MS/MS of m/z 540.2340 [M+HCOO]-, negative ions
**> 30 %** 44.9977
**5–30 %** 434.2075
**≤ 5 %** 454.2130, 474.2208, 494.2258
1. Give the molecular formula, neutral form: C25H32F3N3O4
2. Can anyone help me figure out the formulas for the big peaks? 494.2258 C25H31F3N3O4-, 474.2208 C25H30F2N3O4-, 434.2075 C25H28N3O4-
3. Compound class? Indoles and derivatives / Indolecarboxylic acids and derivatives
4. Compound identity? Silodosin
5. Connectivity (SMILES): NC(=O)c1cc(CC(C)NCCOc2ccccc2OCC(F)(F)F)cc2c1N(CCCO)CC2
6. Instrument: Orbitrap ID-X
7. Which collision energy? NCE 20%
